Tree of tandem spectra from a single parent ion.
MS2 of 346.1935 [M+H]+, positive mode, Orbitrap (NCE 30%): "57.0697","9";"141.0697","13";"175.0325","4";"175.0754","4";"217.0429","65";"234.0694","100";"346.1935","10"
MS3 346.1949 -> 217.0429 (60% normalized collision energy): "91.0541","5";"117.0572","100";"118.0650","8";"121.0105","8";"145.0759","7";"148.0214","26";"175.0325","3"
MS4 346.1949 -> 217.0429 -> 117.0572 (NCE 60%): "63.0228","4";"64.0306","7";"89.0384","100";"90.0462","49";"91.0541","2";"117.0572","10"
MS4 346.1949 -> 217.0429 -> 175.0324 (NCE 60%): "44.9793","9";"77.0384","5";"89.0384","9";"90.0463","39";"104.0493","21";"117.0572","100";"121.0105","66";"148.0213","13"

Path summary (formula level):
C19H28N3OS+ -(C8H19N)-> C11H9N2OS+ -(C2H2O)-> C9H7N2S+
Predicted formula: C19H27N3OS. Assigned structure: CC(C)(C)CC(C)(C)NC(=O)CSc1ncc(-c2ccccc2)[nH]1.
